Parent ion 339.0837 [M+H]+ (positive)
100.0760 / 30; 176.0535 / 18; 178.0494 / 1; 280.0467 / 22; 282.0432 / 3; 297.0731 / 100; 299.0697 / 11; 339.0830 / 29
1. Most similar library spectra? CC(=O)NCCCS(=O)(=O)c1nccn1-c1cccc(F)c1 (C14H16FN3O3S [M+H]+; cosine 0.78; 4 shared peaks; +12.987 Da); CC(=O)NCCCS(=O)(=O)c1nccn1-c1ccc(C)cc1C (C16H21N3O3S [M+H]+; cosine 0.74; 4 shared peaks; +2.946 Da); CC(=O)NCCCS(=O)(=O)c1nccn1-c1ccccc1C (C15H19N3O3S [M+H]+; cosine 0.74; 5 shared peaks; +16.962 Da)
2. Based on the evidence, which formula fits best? C15H18N2O3S2
3. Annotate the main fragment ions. 297.0731 C13H17N2O2S2+, 280.0467 C13H14NO2S2+, 176.0535 C10H10NS+, 100.0760 C5H10NO+
4. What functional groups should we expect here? amide; sulfone; benzene ring; thiazole
5. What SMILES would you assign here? CC(=O)NCCCS(=O)(=O)c1nc(-c2ccc(C)cc2)cs1
6. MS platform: Bruker timsTOF Pro 2
7. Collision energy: 20 eV
8. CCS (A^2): 173.2
